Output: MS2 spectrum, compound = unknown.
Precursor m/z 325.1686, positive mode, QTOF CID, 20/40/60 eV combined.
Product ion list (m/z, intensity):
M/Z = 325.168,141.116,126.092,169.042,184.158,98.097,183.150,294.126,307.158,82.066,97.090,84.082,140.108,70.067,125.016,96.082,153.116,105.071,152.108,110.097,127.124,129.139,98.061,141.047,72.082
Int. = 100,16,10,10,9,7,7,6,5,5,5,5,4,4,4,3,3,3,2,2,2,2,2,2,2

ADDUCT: [M+H]+
FORMULA: C17H25ClN2O2
SMILES: CNCC1CCCN(C(=O)C(C)Oc2cc(C)ccc2Cl)C1
